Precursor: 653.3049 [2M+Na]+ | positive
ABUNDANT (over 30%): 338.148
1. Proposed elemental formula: C17H21N3O3
2. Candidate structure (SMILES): CC(Cn1ncc2ccccc2c1=O)NC(=O)C1(O)CCCC1
3. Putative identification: 1-hydroxy-N-[1-(1-oxo-1,2-dihydrophthalazin-2-yl)propan-2-yl]cyclopentane-1-carboxamide
4. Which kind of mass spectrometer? Bruker timsTOF Pro 2
5. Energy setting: 20/40/60 eV combined
6. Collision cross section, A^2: 246.6
